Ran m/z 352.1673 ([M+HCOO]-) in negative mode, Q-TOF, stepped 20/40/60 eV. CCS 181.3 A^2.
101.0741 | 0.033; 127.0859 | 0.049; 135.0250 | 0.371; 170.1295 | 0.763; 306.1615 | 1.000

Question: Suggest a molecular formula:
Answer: C16H22FN3O2
Question: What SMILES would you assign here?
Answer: NCCNC(=O)C1CCCN(C(=O)Cc2cccc(F)c2)C1
